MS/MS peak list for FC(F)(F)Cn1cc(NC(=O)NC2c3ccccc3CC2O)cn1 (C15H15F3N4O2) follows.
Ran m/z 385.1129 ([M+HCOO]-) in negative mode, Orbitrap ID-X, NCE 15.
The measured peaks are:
big peaks, above 30% of base peak at m/z 339.107 [C15H14F3N4O2-].
mid-size peaks, 5-30% at m/z 174.056 [C10H8NO2-] / 321.097 [C15H12F3N4O-] / 319.101 [C15H13F2N4O2-] / 190.024 [C6H3F3N3O-] / 148.077 [C9H10NO-].
small peaks, below 5% at m/z 44.998.
